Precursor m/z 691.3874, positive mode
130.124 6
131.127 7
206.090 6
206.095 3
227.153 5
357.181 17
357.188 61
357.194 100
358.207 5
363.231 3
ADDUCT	[2M+Na]+
FORMULA	C17H26N4O3
SMILES	CCOC1CCCN(C(=O)NCCC(=O)Nc2ccc(C)cn2)C1
INSTRUMENT	Bruker timsTOF Pro 2
COLLISION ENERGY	40 eV
